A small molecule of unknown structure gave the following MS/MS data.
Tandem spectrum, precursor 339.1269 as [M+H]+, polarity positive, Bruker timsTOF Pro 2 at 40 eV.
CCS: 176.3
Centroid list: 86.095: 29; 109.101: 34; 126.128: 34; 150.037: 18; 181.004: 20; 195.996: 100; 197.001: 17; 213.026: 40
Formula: C17H20ClFN2O2
Smiles: CC1(C)CC(NC(=O)c2[nH]c3ccc(F)cc3c2Cl)C(C)(C)O1
Name: 3-chloro-5-fluoro-N-(2,2,5,5-tetramethyloxolan-3-yl)-1H-indole-2-carboxamide
